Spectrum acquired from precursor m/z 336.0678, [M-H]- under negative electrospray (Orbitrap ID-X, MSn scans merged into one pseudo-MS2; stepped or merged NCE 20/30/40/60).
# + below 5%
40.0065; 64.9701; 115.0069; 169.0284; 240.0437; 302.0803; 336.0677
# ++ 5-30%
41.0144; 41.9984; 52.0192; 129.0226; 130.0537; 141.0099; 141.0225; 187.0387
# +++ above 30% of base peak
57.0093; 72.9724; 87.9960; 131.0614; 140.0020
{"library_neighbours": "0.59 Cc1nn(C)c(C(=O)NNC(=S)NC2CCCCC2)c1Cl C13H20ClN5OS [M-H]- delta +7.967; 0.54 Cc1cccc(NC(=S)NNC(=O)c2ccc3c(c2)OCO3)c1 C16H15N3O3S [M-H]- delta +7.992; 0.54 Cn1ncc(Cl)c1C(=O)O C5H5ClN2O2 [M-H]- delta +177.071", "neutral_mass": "337.0764", "formula": "C14H16ClN5OS", "fragments": "140.0020 C5H3ClN3-, 57.0093 CHN2O-, 41.0144 CHN2-", "diagnostic_ions": "41.9984 = cyanate", "smiles": "Cc1ccc(NC(=S)NNC(=O)c2c(Cl)c(C)nn2C)cc1", "name": "2-[(4-chloro-1,3-dimethyl-1H-pyrazol-5-yl)carbonyl]-N-(4-methylphenyl)hydrazinecarbothioamide"}
